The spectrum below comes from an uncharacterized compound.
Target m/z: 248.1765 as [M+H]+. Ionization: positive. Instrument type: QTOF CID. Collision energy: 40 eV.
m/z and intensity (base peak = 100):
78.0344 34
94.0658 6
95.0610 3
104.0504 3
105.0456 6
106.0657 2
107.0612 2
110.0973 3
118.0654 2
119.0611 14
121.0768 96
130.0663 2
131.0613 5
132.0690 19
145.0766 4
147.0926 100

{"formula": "C14H21N3O", "smiles": "OC(CN1CCN(c2ccccn2)CC1)C1CC1", "name": "1-cyclopropyl-2-[4-(pyridin-2-yl)piperazin-1-yl]ethan-1-ol"}
